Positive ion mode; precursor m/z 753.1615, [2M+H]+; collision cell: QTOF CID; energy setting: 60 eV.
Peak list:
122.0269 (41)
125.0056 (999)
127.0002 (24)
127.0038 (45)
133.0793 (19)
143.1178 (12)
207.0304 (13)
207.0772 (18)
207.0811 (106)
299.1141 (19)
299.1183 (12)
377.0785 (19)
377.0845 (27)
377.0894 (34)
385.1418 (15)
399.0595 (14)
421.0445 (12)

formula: C14H20N2O6S2
smiles: c1(C)ccc(C(=O)N2CCOC(CN(CC(=O)O)S(C)(=O)=O)C2)s1
